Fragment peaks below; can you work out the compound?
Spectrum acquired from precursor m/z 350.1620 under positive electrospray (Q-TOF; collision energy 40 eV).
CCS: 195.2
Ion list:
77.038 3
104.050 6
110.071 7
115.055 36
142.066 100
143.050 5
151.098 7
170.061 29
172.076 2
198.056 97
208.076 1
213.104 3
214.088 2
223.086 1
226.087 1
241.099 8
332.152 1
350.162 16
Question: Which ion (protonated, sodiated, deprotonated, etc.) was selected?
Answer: [M+H]+
Question: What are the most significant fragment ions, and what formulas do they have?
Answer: 241.099 C14H13N2O2+; 198.056 C12H8NO2+; 170.061 C11H8NO+; 151.098 C7H11N4+; 142.066 C10H8N+; 110.071 C5H8N3+
Question: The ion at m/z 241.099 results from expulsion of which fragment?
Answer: C5H7N3
Question: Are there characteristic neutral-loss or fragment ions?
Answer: 77.038 = phenyl
Question: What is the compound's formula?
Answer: C19H19N5O2
Question: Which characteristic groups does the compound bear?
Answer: amide, benzene ring, pyridine
Question: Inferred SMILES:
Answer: CCc1nnc2n1CCN(C(=O)c1ccnc(Oc3ccccc3)c1)C2
